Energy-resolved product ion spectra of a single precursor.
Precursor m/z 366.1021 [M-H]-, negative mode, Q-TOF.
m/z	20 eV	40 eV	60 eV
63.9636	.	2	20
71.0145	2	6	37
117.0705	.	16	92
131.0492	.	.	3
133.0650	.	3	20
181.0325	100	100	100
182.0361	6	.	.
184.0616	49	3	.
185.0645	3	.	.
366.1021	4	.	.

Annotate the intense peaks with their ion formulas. 184.0616 C8H10NO4-; 181.0325 C9H9O2S-; 117.0705 C9H9-; 71.0145 C3H3O2-; 63.9636 O2S-
Elemental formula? C17H21NO6S
SMILES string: O=C(O)C1COCCN1C(=O)CCS(=O)(=O)c1ccc2c(c1)CCC2
What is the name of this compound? 4-[3-(2,3-dihydro-1H-indene-5-sulfonyl)propanoyl]morpholine-3-carboxylic acid
